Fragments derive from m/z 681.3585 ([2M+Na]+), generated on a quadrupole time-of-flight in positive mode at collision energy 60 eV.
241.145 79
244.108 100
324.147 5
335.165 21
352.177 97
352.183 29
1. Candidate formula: C17H23N5O2
2. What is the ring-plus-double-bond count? 9
3. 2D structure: CCn1nc(C)c(C(=O)N(C)CC(=O)Nc2cc(C)ccn2)c1C
